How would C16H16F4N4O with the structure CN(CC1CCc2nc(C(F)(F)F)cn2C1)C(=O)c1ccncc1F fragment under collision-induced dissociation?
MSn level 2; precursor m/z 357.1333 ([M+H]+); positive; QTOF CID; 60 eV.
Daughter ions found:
96.0250	46
124.0198	100
149.0327	12
163.0674	14
168.0498	20
183.0735	33
187.0485	10
203.0794	9
Ion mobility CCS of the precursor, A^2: 173.3
